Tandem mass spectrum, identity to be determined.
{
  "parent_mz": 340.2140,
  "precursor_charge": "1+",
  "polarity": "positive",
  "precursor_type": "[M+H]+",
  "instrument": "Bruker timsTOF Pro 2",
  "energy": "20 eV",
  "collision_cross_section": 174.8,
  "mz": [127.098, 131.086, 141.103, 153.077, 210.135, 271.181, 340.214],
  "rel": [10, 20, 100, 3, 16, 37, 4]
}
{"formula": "C19H25N5O", "groups": "urea; benzene ring", "smiles": "N(C(=O)NC(C)Cn1cncn1)(C1CC1)C1CCCc2ccccc21"}
